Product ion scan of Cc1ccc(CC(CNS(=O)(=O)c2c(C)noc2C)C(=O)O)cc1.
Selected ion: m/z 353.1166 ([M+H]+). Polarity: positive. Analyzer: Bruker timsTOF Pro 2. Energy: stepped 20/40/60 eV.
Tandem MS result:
Less abundant (5-30%)	210.062 189.031 98.060 [C5H8NO+] 91.055 [C7H7+] 240.058 80.051 [C5H6N+] 116.061 [C9H8+] 209.031 119.091
Abundant (30-100%)	238.053 [C11H12NO3S+] 147.079 [C10H11O+] 160.007 [C5H6NO3S+] 117.997 [C3H4NO2S+] 159.080 [C11H11O+] 105.071 [C8H9+]
